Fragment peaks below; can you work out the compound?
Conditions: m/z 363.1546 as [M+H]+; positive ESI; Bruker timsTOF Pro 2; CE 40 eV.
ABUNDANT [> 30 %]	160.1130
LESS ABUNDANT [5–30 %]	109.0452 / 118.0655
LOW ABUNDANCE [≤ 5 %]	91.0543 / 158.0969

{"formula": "C19H23FN2O2S", "smiles": "CN(Cc1ccccc1N1CCCC1)S(=O)(=O)Cc1ccc(F)cc1"}
